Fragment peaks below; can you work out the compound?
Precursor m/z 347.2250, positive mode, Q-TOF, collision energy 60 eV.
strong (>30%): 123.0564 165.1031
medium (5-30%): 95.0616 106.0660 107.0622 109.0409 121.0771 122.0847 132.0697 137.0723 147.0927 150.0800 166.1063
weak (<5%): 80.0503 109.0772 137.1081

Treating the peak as [M+H]+ leaves a neutral of 347.2250 - 1.0073 = 346.2177 Da.
We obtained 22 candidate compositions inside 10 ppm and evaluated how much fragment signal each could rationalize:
C16H28F2N4O2 -0.9 ppm, 92%
C19H27FN4O +2.4 ppm, 98%
C11H26N10O3 -3.5 ppm, 92%
C16H31FN4OS -7.3 ppm, 92%
Consensus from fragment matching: C19H27FN4O (+2.4 ppm error, RDBE 8).
Sub-formulas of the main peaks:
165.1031 C9H13N2O+, loss of C10H15FN2
150.0800 C8H10N2O+, loss of C11H18FN2
123.0564 C6H7N2O+, loss of C13H21FN2
109.0409 C5H5N2O+, loss of C14H23FN2
Observed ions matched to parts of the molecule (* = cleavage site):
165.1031 *C(=O)c1cn(C)nc1C(C)(C)C
109.0409 *C(=O)c1cn(C)nc1*
Assigned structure CN(C)C(CNC(=O)c1cn(C)nc1C(C)(C)C)c1ccc(F)cc1; molecular formula C19H27FN4O.
